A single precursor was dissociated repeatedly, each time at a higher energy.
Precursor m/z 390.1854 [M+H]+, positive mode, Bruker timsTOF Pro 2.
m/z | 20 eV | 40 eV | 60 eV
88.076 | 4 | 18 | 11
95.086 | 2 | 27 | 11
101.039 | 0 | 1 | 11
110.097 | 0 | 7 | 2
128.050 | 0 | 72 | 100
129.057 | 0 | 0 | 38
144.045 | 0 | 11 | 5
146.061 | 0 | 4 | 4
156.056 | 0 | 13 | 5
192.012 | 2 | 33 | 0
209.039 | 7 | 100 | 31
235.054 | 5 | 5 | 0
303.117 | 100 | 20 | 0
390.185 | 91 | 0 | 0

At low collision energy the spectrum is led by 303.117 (C16H19N2O2S+); at high energy, 128.050 (C9H6N+) takes over.
{"fragments": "303.117 C16H19N2O2S+, 192.012 C9H6NO2S+, 129.057 C9H7N+, 128.050 C9H6N+, 95.086 C7H11+, 88.076 C4H10NO+", "formula": "C20H27N3O3S", "smiles": "N1(C2(C(C)NS(=O)(=O)c3cccc4cnccc34)CCCC2)CCOCC1"}
